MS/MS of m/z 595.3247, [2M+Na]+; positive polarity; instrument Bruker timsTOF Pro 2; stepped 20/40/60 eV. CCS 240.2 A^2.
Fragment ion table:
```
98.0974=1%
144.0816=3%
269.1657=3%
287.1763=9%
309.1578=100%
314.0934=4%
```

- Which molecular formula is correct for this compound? C17H22N2O2
- Please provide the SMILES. Cc1ccc2c(CC(=O)NCC3CCCC3O)c[nH]c2c1
